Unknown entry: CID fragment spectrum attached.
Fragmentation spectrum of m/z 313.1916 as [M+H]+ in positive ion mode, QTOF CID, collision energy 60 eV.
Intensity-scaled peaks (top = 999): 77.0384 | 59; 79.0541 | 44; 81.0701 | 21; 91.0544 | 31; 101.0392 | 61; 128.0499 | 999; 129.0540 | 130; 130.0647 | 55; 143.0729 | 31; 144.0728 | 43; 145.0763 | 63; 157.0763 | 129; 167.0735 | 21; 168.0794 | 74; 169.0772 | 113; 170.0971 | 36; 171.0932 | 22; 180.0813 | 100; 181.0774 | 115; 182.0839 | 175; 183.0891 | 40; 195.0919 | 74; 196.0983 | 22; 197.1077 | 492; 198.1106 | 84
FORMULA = C19H24N2O2
GROUPS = alcohol; aniline nitrogen; benzene ring; pyridine; pyrrolidine
SMILES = CC1(O)CCOCC1C1CCCN1c1ccc2ccccc2n1
